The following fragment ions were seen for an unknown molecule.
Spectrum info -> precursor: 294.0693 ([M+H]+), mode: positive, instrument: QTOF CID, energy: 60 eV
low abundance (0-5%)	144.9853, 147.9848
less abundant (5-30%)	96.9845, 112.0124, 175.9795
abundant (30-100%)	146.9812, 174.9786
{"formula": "C12H14ClF2NO3", "smiles": "CN(CC(CO)CO)C(=O)c1cc(F)c(Cl)cc1F"}
